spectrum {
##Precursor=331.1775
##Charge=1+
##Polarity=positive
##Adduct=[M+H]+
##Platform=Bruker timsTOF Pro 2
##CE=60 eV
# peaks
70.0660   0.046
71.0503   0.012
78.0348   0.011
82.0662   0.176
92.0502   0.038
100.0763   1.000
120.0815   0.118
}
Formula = C17H22N4O3
Smiles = O=C(NCCCc1ccccn1)c1coc(CN2CCC(O)C2)n1
Name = 2-{[(3S)-3-hydroxypyrrolidin-1-yl]methyl}-N-[3-(pyridin-2-yl)propyl]-1,3-oxazole-4-carboxamide
